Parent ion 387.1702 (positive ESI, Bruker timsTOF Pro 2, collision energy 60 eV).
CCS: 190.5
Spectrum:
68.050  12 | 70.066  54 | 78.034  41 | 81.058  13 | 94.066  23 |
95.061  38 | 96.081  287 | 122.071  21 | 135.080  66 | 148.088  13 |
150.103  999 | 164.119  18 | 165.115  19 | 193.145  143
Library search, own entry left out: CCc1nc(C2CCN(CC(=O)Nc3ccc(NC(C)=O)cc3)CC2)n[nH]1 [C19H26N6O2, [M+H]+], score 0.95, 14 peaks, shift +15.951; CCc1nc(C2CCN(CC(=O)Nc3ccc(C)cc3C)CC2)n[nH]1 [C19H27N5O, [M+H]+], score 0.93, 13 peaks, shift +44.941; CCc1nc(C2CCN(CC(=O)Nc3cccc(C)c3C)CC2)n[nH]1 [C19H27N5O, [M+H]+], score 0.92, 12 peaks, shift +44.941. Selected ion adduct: [M+H]+. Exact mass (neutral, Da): 386.1622. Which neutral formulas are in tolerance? C17H27F4O3P (-1.2 ppm), C19H23ClN6O (+1.9 ppm), C17H28ClN4O2P (-2.4 ppm), C19H25F3N2OS (-2.7 ppm), C21H32Cl2S (+7.1 ppm); 101 CHNOPSFCl formulas within 10 ppm. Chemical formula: C19H23ClN6O. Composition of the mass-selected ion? C19H24ClN6O+. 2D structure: CCc1nc(C2CCN(CCc3nc(-c4ccc(Cl)cc4)no3)CC2)n[nH]1. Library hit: 1-{2-[3-(4-chlorophenyl)-1,2,4-oxadiazol-5-yl]ethyl}-4-(5-ethyl-1H-1,2,4-triazol-3-yl)piperidine.
